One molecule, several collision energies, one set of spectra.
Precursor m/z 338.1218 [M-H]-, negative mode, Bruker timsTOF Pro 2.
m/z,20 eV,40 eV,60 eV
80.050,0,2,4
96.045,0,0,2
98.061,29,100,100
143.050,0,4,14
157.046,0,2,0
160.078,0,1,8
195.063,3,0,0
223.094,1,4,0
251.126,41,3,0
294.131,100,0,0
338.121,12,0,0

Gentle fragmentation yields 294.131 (C16H18F2NO2-) as the main ion, while stronger fragmentation makes 98.061 (C5H8NO-) the main ion.
FRAGMENTS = 294.131 C16H18F2NO2-, 143.050 C10H7O-, 98.061 C5H8NO-
FORMULA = C17H19F2NO4
SMILES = O=C(O)C1(C(=O)NC2CCCc3cc(OC(F)F)ccc32)CCC1
NAME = 1-{[6-(difluoromethoxy)-1,2,3,4-tetrahydronaphthalen-1-yl]carbamoyl}cyclobutane-1-carboxylic acid
